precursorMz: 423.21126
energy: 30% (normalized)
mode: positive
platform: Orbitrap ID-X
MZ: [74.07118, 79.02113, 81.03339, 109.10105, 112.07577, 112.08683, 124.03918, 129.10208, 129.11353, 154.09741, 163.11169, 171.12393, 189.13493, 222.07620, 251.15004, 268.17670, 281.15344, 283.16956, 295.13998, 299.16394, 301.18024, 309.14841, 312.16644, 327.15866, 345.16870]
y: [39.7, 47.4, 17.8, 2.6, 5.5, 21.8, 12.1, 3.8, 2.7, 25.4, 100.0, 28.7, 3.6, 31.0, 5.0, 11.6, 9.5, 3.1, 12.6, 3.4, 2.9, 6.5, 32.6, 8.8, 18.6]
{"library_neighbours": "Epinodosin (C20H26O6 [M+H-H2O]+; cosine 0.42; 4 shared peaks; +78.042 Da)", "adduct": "[M+H]+", "neutral_mass": "422.2026", "candidate_formulas": "C25H30N2O2S (+2.8 ppm), C17H26N8O5 (+3.2 ppm), C13H31FN4O10 (+3.7 ppm), C20H31ClN6S (+4.8 ppm); 62 CHNOPSFCl formulas within 5 ppm", "formula": "C17H26N8O5", "rdbe": "9"}
